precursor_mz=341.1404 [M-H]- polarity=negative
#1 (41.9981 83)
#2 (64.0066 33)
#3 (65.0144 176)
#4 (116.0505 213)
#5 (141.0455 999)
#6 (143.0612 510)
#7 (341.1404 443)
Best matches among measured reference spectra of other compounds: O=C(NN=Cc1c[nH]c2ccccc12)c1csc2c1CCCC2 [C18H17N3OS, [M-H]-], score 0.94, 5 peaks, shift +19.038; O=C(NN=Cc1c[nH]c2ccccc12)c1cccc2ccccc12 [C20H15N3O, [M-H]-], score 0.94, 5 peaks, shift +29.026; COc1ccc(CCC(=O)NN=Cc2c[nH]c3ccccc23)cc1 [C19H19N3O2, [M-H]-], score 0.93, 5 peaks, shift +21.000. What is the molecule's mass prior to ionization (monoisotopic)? 342.1481. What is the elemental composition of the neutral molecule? C21H18N4O. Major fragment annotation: 143.0612 C9H7N2-, 141.0455 C9H5N2-, 116.0505 C8H6N-. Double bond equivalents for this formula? 15. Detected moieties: amide; benzene ring; pyridine; indole. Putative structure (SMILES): Cc1ccc2nc(C)c(C(=O)NN=Cc3c[nH]c4ccccc34)cc2c1. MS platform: Orbitrap ID-X, MSn scans merged into one pseudo-MS2. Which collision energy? NCE 20/40/45/60 merged.
